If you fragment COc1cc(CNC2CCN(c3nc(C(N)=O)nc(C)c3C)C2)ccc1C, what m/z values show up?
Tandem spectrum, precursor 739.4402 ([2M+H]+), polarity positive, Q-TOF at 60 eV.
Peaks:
<peaks>
91.0540 (4)
135.0813 (88)
191.0953 (5)
207.1261 (4)
219.1231 (5)
234.1343 (16)
236.1516 (28)
370.2247 (100)
</peaks>
CCS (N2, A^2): 262.8
